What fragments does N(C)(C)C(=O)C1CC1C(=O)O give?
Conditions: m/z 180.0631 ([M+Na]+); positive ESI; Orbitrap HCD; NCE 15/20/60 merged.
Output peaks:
86.0032 59
87.9997 61
106.9996 45
118.0013 72
125.0103 46
135.0050 740
180.0630 999
